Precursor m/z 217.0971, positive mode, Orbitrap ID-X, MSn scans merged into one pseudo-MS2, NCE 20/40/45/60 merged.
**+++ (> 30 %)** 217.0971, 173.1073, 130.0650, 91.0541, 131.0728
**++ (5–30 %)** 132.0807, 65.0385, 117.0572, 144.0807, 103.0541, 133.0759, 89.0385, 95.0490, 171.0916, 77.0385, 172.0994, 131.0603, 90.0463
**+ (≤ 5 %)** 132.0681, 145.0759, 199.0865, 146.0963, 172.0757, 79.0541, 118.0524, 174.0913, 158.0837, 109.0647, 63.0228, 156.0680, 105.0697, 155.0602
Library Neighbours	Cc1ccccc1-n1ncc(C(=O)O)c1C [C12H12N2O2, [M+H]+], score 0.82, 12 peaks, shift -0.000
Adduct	[M+H]+
Candidate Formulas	C12H12N2O2 (-0.3 ppm), C9H16ClF3 (+2.6 ppm), C7H13ClN6 (+3.7 ppm), C7H15F3N2S (-4.5 ppm)
Formula	C12H12N2O2
Precursor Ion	C12H13N2O2+
Fragments	173.1073 C11H13N2+; 91.0541 C7H7+; 89.0385 C7H5+
Smiles	Cc1ccc(-n2ncc(C(=O)O)c2C)cc1
Name	5-methyl-1-(4-methylphenyl)-1H-pyrazole-4-carboxylic acid
